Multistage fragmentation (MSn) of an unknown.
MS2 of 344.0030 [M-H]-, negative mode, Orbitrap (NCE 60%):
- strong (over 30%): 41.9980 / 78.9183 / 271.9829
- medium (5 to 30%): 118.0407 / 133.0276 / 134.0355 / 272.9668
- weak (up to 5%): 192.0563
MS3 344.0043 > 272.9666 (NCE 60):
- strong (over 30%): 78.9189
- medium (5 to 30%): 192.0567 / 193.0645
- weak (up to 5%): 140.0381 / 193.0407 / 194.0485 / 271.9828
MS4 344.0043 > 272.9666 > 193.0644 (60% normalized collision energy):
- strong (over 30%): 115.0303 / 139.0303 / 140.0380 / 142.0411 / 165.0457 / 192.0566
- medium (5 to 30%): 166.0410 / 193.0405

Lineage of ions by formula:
C15H11BrN3O2- -(C3H5NO)-> C12H6BrN2O-
- Elemental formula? C15H12BrN3O2
- Putative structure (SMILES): O=C1CCN(C(=O)c2ccc(Br)cc2)c2cnccc2N1
